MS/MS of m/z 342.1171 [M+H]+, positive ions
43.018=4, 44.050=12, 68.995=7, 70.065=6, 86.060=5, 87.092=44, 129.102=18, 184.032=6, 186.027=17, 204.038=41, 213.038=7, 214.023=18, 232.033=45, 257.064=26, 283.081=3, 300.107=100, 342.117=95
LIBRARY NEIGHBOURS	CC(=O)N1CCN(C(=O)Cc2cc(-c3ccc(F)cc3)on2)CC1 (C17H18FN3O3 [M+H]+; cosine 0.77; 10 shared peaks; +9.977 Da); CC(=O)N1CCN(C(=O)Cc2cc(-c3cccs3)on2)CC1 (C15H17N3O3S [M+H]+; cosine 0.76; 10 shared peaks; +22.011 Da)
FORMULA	C14H14F3N5O2
FRAGMENTS	300.107 C12H13F3N5O+; 257.064 C10H8F3N4O+; 214.023 C8H3F3N3O+; 186.027 C7H3F3N3+; 129.102 C6H13N2O+; 87.092 C4H11N2+; 68.995 CF3+; 44.050 C2H6N+
SMILES	CC(=O)N1CCN(C(=O)c2cncc3[nH]c(C(F)(F)F)nc23)CC1
INSTRUMENT	Orbitrap ID-X
COLLISION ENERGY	NCE 20/30/60 merged
